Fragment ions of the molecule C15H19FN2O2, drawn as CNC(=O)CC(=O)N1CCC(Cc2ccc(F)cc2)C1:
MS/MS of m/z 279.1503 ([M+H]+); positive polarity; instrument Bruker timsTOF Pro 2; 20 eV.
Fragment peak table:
strong (>30%): 206.098 [C12H13FNO+] 279.151 [C15H20FN2O2+]
medium (5-30%): 261.140 [C15H18FN2O+] 248.109 [C14H15FNO2+] 163.092 [C11H12F+] 180.119 [C11H15FN+] 109.045 [C7H6F+]
weak (<5%): 161.077 [C11H10F+]
